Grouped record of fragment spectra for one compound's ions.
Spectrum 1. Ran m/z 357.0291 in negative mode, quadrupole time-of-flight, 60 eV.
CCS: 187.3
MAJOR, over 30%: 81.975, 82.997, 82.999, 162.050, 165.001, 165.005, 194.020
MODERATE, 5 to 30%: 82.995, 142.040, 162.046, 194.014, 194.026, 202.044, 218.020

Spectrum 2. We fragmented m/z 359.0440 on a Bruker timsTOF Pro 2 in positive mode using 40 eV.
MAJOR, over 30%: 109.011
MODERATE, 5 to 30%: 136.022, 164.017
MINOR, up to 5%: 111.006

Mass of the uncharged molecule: 358.0364 from 357.0291 as [M-H]-; 358.0367 from 359.0440 as [M+H]+.
{"formula": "C16H11FN4OS2", "fragments": "from the [M+H]+ precursor, 164.017 C8H6NOS+, 136.022 C7H6NS+", "smiles": "C(Sc1nnc(-c2ccccc2F)[nH]1)c1coc(-c2cccs2)n1"}
